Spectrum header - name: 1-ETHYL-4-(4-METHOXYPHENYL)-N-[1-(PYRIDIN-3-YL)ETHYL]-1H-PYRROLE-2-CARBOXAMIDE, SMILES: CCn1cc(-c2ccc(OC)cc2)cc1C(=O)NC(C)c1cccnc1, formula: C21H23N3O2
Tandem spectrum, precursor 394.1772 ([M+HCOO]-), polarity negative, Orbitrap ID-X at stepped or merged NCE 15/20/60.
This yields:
[44.9976,100]
[348.1705,47]
[157.0526,24]
[172.0762,11]
